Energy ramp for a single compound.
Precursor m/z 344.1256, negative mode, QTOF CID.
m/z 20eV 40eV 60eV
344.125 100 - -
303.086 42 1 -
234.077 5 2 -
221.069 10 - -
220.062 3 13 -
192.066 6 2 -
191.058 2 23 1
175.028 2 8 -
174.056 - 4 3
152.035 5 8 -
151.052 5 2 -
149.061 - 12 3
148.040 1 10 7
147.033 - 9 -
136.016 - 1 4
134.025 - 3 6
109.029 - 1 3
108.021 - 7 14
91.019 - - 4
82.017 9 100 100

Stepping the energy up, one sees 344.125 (C17H18N3O5-) lose its lead to 82.017 (C3H2N2O-).
PRECURSOR_TYPE:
[M-H]-
MolecularFormula:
C17H19N3O5
Suggested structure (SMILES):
O=C(NC1COCC1Oc1cn[nH]c1)c1cccc2c1OCCCO2
